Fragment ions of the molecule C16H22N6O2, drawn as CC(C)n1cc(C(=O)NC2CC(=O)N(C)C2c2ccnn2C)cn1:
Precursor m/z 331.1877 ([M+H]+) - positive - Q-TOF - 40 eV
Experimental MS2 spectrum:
95.0244 [100] (C4H3N2O+)
178.0982 [57] (C9H12N3O+)
137.0716 [55] (C7H9N2O+)
150.1034 [12] (C8H12N3+)
121.0767 [9] (C7H9N2+)
119.0611 [5] (C7H7N2+)
112.0512 [4] (C4H6N3O+)
96.0449 [4] (C5H6NO+)
147.0562 [3] (C8H7N2O+)
120.0692 [2] (C7H8N2+)
163.0741 [2]
154.0988 [2] (C7H12N3O+)
Collision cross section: 189.7
